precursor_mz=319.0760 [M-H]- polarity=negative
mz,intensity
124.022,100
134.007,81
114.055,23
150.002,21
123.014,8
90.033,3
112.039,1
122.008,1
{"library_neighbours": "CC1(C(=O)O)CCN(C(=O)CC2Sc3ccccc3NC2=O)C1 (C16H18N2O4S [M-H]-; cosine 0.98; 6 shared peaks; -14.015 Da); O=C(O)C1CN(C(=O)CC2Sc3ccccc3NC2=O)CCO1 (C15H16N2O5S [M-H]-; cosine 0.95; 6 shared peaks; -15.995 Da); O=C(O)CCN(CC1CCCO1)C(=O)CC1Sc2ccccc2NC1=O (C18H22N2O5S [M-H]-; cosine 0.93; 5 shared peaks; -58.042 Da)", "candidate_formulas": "C15H16N2O4S (+0.6 ppm), C18H13ClN4 (+1.3 ppm), C10H14ClF5N4 (+1.8 ppm), C10H17ClN6O2S (+3.3 ppm), C15H16F4OS (-7.9 ppm); 79 CHNOPSFCl formulas within 10 ppm", "formula": "C15H16N2O4S", "smiles": "O=C(O)C1CCN(C(=O)CC2Sc3ccccc3NC2=O)C1", "instrument": "Bruker timsTOF Pro 2", "collision_energy": "60 eV", "ccs": "232.9"}
